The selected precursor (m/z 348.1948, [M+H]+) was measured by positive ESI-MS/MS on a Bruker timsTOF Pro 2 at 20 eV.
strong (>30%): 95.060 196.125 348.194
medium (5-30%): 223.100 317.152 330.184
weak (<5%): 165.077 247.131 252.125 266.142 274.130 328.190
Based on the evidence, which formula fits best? C16H22FN7O. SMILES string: CN(CC1CC(F)CN1Cc1ccnn1C)C(=O)c1nccnc1N.
